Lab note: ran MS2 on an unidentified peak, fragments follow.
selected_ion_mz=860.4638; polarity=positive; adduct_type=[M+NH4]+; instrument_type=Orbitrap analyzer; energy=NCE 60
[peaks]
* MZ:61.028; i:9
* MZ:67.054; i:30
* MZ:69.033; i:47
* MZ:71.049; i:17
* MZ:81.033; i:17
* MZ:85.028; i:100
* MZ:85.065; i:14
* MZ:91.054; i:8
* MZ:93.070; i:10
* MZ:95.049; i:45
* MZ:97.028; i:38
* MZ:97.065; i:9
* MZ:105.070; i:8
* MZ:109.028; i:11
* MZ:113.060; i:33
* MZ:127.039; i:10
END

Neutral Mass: 842.4300
Precursor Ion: C42H70NO17+
Fragments: 113.060 C6H9O2+, 97.028 C5H5O2+, 95.049 C6H7O+, 85.028 C4H5O2+, 81.033 C5H5O+, 71.049 C4H7O+, 69.033 C4H5O+, 67.054 C5H7+
Formula: C42H66O17
Rdbe: 10
Class: Steroids and steroid derivatives / Steroid lactones
Np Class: Terpenoids; Steroids; Cardenolides
Groups: lactone; alcohol; methoxy; glycoside; steroid-type tetracycle
Smiles: COC1CC(OC2CCC3(C)C(CCC4C3CCC3(C)C(C5=CC(=O)OC5)CCC43O)C2)OC(C)C1OC1OC(COC2OC(CO)C(O)C(O)C2O)C(O)C(O)C1O
Name: Echujin
